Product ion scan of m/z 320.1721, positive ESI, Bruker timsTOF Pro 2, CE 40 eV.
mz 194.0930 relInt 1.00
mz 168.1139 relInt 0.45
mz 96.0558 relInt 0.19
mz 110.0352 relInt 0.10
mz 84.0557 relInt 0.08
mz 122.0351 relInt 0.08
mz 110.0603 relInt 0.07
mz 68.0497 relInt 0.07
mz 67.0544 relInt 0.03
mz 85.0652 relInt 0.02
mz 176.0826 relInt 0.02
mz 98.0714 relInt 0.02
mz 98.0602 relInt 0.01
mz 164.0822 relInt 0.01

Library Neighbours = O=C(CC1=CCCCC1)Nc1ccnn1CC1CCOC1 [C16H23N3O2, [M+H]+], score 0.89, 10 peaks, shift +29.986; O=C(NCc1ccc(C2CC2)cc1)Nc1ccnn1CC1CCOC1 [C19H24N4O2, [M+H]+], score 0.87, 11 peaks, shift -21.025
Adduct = [M+H]+
Neutral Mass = 319.1644
Formula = C15H21N5O3
Precursor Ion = C15H22N5O3+
Fragments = 194.0930 C9H12N3O2+, 168.1139 C8H14N3O+, 122.0351 C5H4N3O+, 110.0603 C6H8NO+, 110.0352 C4H4N3O+, 96.0558 C4H6N3+, 84.0557 C3H6N3+, 68.0497 C4H6N+
Smiles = Cc1noc(C)c1CNC(=O)Nc1ccnn1CC1CCOC1
